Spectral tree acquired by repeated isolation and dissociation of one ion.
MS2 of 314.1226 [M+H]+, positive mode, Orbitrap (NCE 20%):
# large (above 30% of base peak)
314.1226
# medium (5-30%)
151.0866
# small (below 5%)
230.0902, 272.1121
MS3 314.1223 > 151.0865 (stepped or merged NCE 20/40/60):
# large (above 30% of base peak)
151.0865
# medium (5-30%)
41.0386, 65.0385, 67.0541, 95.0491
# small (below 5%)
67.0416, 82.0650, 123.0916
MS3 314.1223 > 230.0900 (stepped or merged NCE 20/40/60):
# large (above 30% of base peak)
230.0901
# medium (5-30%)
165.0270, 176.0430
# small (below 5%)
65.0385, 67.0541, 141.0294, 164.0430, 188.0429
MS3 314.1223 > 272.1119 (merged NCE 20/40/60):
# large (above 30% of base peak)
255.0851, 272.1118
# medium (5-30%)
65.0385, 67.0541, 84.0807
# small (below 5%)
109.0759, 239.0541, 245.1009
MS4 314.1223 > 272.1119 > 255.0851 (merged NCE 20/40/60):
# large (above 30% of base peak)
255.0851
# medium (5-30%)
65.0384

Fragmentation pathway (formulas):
C13H15F3N5O+ -(C5H4F3N3)-> C8H11N2O+
C13H15F3N5O+ -(C3H4N2O)-> C10H11F3N3+
C13H15F3N5O+ -(C2H2O)-> C11H13F3N5+ -(H3N)-> C11H10F3N4+
Question: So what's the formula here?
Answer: C13H14F3N5O
Question: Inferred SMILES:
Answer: FC(F)(F)c1ccnc(N2CCCC(c3nnc(C)o3)C2)n1
